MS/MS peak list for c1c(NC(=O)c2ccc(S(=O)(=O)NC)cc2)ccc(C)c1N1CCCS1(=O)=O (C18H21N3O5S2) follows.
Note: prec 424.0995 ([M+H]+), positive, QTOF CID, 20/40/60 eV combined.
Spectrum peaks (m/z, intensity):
121.0289 11
134.0609 22
144.0805 18
159.0927 13
198.0225 25
251.0820 19
279.1132 29
329.0960 9
332.1068 100
360.1381 10
393.0577 10
424.0999 60
Collision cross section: 203.7
